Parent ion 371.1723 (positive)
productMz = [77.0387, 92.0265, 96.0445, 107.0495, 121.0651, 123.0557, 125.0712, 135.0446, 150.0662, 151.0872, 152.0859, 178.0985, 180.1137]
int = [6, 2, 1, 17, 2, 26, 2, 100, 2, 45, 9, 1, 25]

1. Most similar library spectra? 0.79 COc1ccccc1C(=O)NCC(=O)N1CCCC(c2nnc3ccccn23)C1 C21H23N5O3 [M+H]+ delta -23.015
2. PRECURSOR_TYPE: [M+H]+
3. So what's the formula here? C19H22N4O4
4. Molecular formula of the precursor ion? C19H23N4O4+
5. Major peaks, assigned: 180.1137 C9H14N3O+, 151.0872 C8H11N2O+, 135.0446 C8H7O2+, 123.0557 C6H7N2O+, 107.0495 C7H7O+
6. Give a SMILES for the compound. N1(C(=O)CNC(=O)c2cccc(OC)c2)CCc2ncnc(OCC)c2C1
7. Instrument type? Bruker timsTOF Pro 2
8. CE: 40 eV
9. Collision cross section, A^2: 188.1
